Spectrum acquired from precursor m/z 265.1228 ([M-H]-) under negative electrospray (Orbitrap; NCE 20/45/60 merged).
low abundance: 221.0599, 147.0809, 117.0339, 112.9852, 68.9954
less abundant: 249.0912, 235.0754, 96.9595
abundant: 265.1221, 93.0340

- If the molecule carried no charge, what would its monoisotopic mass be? 266.1307
- Main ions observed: 249.0912 C17H13O2-, 235.0754 C16H11O2-, 117.0339 C8H5O-, 93.0340 C6H5O-
- Calculated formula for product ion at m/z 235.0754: C16H11O2-
- Write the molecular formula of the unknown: C18H18O2
- What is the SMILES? CC=C(C(=CC)c1ccc(O)cc1)c1ccc(O)cc1
- Substance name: dienestrol
